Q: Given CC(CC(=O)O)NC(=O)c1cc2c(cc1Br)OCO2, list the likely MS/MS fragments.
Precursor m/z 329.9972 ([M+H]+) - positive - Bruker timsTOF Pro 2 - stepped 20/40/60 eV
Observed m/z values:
DOMINANT (>30%): 226.9346 [C8H4BrO3+]
INTERMEDIATE (5-30%): 142.9495 [C5H4Br+] / 198.9395 [C7H4BrO2+]
MINOR (<5%): 168.9291 [C6H2BrO+] / 311.9879 [C12H11BrNO4+]
